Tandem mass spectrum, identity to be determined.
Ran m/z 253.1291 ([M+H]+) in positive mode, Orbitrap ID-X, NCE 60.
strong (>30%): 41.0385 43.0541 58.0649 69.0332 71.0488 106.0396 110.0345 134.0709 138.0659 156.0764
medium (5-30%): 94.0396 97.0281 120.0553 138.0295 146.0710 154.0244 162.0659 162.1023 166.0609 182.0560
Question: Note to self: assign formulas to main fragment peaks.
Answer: 138.0659 C6H8N3O+; 134.0709 C7H8N3+; 69.0332 C4H5O+; 58.0649 C3H8N+; 41.0385 C3H5+
Question: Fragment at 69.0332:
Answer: C4H5O+
Question: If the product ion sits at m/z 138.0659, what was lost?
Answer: C5H9NO2
Question: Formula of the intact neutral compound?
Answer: C11H16N4O3
Question: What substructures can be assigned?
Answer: amide; pyrazole
Question: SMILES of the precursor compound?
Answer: CCn1cc(NC(=O)C2CCOC2)c(C(N)=O)n1
